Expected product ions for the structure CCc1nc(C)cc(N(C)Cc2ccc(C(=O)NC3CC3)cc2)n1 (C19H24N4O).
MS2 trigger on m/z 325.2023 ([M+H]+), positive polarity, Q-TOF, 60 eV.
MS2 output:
77.039:166 89.039:291 90.047:999 91.055:738 103.055:162 117.071:220 118.042:442 119.086:622 121.077:506 127.055:228 128.063:472 129.070:268 130.067:221 131.073:175 144.081:125 146.097:213 150.104:286 152.118:181 224.118:187 225.126:164
